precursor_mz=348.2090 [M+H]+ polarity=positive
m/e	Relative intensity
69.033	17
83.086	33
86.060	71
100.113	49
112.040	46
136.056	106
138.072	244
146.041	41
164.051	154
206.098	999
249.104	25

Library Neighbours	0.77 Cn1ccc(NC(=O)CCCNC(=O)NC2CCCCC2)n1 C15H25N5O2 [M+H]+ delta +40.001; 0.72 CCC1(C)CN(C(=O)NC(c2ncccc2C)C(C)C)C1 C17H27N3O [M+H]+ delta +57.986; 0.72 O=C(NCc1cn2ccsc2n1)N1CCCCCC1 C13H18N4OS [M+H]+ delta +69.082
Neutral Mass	347.2009
Formula	C19H26FN3O2
Smiles	O=C(NCCCC(=O)N1CCc2cc(F)ccc21)NC1CCCCC1
Instrument	Bruker timsTOF Pro 2
Collision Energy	40 eV
Ccs	191.9
